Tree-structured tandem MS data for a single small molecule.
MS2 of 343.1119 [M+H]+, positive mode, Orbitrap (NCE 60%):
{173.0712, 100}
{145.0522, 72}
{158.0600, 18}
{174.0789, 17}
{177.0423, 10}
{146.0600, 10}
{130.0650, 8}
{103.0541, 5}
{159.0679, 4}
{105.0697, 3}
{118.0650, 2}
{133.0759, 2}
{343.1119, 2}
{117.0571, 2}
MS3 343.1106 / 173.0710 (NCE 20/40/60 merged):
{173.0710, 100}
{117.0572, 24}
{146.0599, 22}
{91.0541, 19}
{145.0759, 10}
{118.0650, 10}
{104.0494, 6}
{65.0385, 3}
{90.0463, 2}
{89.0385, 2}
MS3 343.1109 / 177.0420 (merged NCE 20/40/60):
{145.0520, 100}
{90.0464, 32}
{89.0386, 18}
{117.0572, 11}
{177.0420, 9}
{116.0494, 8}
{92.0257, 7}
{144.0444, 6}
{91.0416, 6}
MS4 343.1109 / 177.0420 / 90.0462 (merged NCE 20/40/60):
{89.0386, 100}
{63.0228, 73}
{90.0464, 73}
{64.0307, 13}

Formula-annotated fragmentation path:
C18H19N2O3S+, minus C8H10O2S gives C10H9N2O+
1. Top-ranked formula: C18H18N2O3S
2. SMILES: Cc1ccc(S(=O)(=O)NCc2cncc(-c3ccco3)c2)cc1C
